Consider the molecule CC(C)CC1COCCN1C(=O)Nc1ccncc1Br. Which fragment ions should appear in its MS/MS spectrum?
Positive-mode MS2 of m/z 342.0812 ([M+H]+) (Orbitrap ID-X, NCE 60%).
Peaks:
mz <- c(44.0493, 55.0540, 70.0284, 83.0852, 88.0390, 114.0547, 120.0316, 198.9502)
intensity <- c(11, 100, 12, 15, 16, 15, 8, 81)
